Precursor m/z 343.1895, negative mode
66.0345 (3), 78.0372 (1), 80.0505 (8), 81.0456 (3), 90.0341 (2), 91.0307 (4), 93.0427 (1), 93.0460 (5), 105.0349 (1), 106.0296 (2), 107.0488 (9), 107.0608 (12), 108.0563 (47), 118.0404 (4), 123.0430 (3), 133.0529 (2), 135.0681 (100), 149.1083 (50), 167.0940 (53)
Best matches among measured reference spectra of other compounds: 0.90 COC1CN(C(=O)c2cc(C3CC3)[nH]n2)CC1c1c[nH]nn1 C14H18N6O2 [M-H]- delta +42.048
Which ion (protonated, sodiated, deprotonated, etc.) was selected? [M-H]-
What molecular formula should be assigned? C17H24N6O2
What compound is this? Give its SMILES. COC1CN(C(=O)c2cc(C3CCCCC3)n[nH]2)CC1c1c[nH]nn1
Library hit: 4-[(3S,4S)-1-(3-cyclohexyl-1H-pyrazole-5-carbonyl)-4-methoxypyrrolidin-3-yl]-1H-1,2,3-triazole
Which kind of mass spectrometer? Bruker timsTOF Pro 2
CE: 60 eV
CCS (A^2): 192.1
